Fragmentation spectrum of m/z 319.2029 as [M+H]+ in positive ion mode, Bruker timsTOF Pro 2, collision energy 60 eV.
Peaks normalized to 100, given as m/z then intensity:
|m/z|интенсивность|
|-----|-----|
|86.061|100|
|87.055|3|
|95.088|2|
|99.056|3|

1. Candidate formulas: C15H27FN2O4 (+0.4 ppm), C17H31ClO3 (-1.7 ppm), C18H26N2O3 (+4.0 ppm); 19 CHNOPSFCl formulas within 10 ppm
2. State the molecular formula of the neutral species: C18H26N2O3
3. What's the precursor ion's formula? C18H27N2O3+
4. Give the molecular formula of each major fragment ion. 99.056 C4H7N2O+, 87.055 C3H7N2O+, 86.061 C4H8NO+
5. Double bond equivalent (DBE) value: 7
6. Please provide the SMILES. CCc1ccc(C2COCCN2C(=O)NCCC2=CCCC2)o1
7. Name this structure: N-[2-(cyclopent-1-en-1-yl)ethyl]-3-(5-ethylfuran-2-yl)morpholine-4-carboxamide
